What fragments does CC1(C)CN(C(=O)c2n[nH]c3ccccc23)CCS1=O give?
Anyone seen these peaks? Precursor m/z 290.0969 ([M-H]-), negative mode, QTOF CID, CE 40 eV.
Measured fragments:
```
116.0276 0.06
117.0462 1.00
128.0538 0.21
144.0317 0.02
146.0205 0.02
160.0516 0.07
171.0427 0.03
184.0514 0.13
186.0670 0.03
214.0993 0.10
217.0300 0.03
```
